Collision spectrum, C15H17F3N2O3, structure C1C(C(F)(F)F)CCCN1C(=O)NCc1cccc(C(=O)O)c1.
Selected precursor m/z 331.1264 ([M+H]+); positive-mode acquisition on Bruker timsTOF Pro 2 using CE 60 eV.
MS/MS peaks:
|ProductMz|abundance (%)|
|---|---|
|77.0207|20|
|77.0398|44|
|79.0553|15|
|89.0394|65|
|91.0549|13|
|95.0112|5|
|97.0456|40|
|107.0499|23|
|117.0516|22|
|132.0451|9|
|135.0448|100|
|137.0578|5|
|152.0694|6|
|154.0845|13|
|160.0423|20|
|180.0642|6|
Ion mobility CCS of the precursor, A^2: 171.2
